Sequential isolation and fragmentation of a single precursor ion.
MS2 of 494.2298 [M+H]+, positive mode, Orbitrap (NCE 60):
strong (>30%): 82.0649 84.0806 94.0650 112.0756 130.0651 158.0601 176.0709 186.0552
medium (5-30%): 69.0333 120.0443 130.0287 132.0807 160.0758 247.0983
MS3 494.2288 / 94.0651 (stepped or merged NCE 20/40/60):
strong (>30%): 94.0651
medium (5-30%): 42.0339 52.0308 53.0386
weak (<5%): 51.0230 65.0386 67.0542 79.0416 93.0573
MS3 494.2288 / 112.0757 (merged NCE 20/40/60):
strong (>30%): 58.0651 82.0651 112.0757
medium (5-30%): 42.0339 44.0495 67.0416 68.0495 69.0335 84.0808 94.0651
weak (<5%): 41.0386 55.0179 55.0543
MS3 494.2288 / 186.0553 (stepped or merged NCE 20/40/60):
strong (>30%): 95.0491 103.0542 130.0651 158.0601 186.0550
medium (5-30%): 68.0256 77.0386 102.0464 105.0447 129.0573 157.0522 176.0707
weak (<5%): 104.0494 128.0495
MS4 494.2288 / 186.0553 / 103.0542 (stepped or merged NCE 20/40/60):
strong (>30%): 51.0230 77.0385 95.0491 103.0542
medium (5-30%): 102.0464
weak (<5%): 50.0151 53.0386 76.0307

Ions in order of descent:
C28H28N7O2+, minus C22H20N6O2 gives C6H8N+
C28H28N7O2+, minus C22H18N6O gives C6H10NO+
C28H28N7O2+, minus C17H20N6 gives C11H8NO2+
1. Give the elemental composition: C28H27N7O2
2. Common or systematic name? JNK-IN-7
3. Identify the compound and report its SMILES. CN(C)CC=CC(=O)Nc1cccc(C(=O)Nc2ccc(Nc3nccc(-c4cccnc4)n3)cc2)c1
